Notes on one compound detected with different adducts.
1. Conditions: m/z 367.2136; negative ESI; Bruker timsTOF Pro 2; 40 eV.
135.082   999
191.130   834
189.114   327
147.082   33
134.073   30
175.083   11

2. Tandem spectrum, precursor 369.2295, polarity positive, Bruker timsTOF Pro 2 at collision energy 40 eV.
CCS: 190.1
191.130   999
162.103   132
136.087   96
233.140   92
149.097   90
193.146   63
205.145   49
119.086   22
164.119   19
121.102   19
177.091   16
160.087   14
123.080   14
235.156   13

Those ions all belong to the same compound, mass 368.2209 from 367.2136 as [M-H]-, 368.2222 from 369.2295 as [M+H]+.
formula: C21H28N4O2
fragments: from the [M-H]- precursor, 191.130 C10H15N4-, 189.114 C10H13N4-, 147.082 C10H11O-, 135.082 C9H11O-
smiles: Cc1cc(C)c(OCC(=O)N2CCCC(c3n[nH]c(C4CC4)n3)C2)c(C)c1
